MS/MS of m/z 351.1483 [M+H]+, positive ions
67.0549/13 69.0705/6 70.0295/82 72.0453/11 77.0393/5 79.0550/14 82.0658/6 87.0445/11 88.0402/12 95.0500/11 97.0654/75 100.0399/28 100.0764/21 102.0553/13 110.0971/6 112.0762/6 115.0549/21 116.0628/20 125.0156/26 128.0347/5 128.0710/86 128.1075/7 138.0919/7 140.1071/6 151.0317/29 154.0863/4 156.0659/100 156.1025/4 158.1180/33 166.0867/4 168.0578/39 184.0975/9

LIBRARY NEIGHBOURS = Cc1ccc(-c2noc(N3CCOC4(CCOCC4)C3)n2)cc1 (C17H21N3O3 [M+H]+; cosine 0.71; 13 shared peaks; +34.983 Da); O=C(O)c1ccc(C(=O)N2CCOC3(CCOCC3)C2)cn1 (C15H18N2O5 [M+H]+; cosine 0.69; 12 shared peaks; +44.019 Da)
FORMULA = C18H23ClN2O3
SMILES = C1CC2(CCO1)CN(C(=O)NC1CC1c1cccc(Cl)c1)CCO2
INSTRUMENT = Bruker timsTOF Pro 2
COLLISION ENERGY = 40 eV
CCS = 191.0
